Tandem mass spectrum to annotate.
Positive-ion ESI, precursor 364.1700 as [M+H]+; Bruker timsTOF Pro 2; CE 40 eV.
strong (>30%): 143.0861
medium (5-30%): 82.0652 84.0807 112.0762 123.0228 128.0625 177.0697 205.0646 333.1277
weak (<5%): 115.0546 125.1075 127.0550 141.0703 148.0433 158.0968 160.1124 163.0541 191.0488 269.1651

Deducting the [M+H]+ adduct from the precursor gives 364.1700 - 1.0073 = 363.1627 Da.
Mass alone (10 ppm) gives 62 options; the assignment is C18H25N3O3S, error +2.9 ppm, RDBE 8.
Annotated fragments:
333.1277 C17H21N2O3S+, loss of methylamine (CH5N)
191.0488 C6H11N2O3S+, loss of C12H15N
143.0861 C11H11+, loss of C7H15N3O3S
128.0625 C10H8+, loss of C8H18N3O3S
112.0762 C6H10NO+, loss of C12H16N2O2S
84.0807 C5H10N+, loss of C13H16N2O3S; tetrahydropyridinium (piperidine type)
82.0652 C5H8N+, loss of C13H18N2O3S
Structural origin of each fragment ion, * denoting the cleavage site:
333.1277 *S(=O)(=O)N1CCC(C(=O)N2CC3CCC2c2ccccc23)CC1
191.0488 *NS(=O)(=O)N1CCC(C(*)=O)CC1
143.0861 *CC1CCC(*)c2ccccc21
128.0625 *C1CCC(*)c2ccccc21
Result: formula C18H25N3O3S, SMILES c1cccc2c1C1CCC2N(C(=O)C2CCN(S(=O)(=O)NC)CC2)C1
